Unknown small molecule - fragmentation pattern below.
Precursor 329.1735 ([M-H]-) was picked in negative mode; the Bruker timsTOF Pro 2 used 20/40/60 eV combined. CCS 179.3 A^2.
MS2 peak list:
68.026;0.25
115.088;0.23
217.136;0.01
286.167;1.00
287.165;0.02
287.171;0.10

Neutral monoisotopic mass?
330.1804
Precursor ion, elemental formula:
C16H21N6O2-
Peak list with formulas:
286.167 C15H20N5O-; 115.088 C5H11N2O-; 68.026 C2H2N3-
Which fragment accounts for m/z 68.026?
C2H2N3-
Detected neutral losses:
CHNO (isocyanic acid) to 286.167
Provide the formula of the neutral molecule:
C16H22N6O2
Count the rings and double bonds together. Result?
9
Which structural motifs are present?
amide; urea; benzene ring
What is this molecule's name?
2-(carbamoylamino)-3-methyl-N-({2-[(1H-1,2,4-triazol-1-yl)methyl]phenyl}methyl)butanamide
Which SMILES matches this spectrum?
CC(C)C(NC(N)=O)C(=O)NCc1ccccc1Cn1cncn1
